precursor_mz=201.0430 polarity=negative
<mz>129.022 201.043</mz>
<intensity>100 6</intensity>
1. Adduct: [M-H]-
2. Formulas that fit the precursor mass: C6H7FN4O3 (+0.3 ppm), C4H9F3N4S (+1.4 ppm), C7H11N2O3P (-2.2 ppm), C8H11ClN2O2 (-3.1 ppm)
3. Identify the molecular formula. C8H11ClN2O2
4. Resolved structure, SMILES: Cc1nn(CCC(=O)O)c(C)c1Cl
5. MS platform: Orbitrap ID-X, MSn scans merged into one pseudo-MS2
6. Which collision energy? stepped or merged NCE 15/20/40/60
